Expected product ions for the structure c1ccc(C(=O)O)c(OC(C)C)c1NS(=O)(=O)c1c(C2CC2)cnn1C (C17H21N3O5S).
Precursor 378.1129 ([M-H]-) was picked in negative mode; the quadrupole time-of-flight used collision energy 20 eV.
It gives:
m/z 378.1135  100 C17H20N3O5S- | 335.0584  86 C14H13N3O5S- | 291.0674  9 | 271.0963  3 | 185.0388  20 C7H9N2O2S- | 121.0768  2 C7H9N2-
Collision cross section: 193.9
